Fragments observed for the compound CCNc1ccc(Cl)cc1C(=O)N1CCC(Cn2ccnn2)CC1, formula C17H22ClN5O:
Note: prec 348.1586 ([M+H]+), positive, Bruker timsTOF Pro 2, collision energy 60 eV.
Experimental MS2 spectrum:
98.097 2 C6H12N+
119.073 3 C8H9N+
128.050 9 C9H6N+
129.057 6 C9H7N+
140.027 6 C7H7ClN+
164.027 100 C9H7ClN+
